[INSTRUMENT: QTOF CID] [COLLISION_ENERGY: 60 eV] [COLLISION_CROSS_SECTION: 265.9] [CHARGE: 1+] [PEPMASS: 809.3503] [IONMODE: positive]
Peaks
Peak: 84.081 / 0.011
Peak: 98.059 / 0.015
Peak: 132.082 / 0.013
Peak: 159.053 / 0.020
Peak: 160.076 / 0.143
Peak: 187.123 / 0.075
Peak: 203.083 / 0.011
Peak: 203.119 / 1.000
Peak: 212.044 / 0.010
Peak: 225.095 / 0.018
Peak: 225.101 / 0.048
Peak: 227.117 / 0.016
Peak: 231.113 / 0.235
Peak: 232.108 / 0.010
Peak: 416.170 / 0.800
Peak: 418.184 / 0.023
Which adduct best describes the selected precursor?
[2M+Na]+
Which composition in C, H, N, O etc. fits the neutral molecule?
C21H23N5O3
Assign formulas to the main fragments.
416.170 C21H23N5NaO3+; 231.113 C13H15N2O2+; 203.119 C12H15N2O+; 187.123 C12H15N2+; 160.076 C10H10NO+
What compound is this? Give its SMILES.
CCN(C(=O)c1cc(Cn2cc(C)cn2)on1)C1CCN(c2ccccc2)C1=O
